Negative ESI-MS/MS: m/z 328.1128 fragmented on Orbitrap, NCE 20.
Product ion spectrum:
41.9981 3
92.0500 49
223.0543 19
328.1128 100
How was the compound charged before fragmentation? [M-H]-
MONOISOTOPIC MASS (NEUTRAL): 329.1198
Composition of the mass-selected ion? C17H18N3O2S-
Assign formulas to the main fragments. 223.0543 C10H11N2O2S-; 92.0500 C6H6N-
Formula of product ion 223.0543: C10H11N2O2S-
Which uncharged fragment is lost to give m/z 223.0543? C7H7N
Molecular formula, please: C17H19N3O2S
RDBE: 10
Candidate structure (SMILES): O=C(NCCc1ccncc1)c1ccc(OC2CCSC2)nc1
